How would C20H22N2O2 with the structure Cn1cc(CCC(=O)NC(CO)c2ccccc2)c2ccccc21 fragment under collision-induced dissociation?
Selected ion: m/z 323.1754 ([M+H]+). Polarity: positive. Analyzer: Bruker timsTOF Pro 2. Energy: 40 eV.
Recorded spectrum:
mz,intensity,formula
144.0814,999,C10H10N+
121.0652,56,C8H9O+
103.0547,97,C8H7+
CCS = 170.3
